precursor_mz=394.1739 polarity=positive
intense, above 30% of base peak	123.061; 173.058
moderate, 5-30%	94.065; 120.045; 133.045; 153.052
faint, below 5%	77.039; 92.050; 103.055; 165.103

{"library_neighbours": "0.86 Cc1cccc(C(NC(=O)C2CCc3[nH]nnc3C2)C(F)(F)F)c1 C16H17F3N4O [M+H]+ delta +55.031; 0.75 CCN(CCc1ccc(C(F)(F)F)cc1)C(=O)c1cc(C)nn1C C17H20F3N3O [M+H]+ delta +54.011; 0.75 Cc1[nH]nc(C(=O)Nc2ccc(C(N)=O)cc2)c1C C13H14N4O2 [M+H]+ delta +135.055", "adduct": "[M+H]+", "formula": "C20H22F3N3O2", "smiles": "CCNC(=O)c1cccc(NC(=O)CNC(c2ccc(C)cc2)C(F)(F)F)c1", "instrument": "Bruker timsTOF Pro 2", "collision_energy": "60 eV", "ccs": "199.2"}
